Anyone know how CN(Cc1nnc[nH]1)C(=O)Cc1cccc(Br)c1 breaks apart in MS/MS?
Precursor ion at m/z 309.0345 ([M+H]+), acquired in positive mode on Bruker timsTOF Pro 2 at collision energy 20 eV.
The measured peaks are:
(70.0404, 7) <C2H4N3+>; (113.0828, 100) <C4H9N4+>; (168.9656, 5) <C7H6Br+>; (309.0359, 10) <C12H14BrN4O+>
